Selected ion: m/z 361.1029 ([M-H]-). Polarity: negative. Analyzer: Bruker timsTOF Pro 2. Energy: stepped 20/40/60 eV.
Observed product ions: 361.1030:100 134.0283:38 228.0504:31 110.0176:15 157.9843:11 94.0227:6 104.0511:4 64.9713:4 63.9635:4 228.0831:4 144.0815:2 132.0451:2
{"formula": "C18H19FN2O3S", "smiles": "O=C(NCc1ccccc1)c1ccc(F)c(S(=O)(=O)N2CCCC2)c1"}
